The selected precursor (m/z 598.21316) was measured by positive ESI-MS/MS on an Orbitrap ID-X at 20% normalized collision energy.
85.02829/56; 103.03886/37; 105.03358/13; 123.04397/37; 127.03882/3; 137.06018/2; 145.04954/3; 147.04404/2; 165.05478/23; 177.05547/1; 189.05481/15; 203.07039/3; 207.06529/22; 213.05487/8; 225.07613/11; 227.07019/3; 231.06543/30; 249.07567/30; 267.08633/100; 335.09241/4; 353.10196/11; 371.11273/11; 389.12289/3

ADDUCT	[M+NH4]+
FORMULA	C27H32O14
PRECURSOR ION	C27H36NO14+
GROUPS	ester; phenol; alcohol; glycoside; benzene ring
SMILES	O=C(OCC1OC(Oc2ccc(O)cc2COC(=O)C2(O)C(O)CCC(O)C2O)C(O)C(O)C1O)c1ccccc1
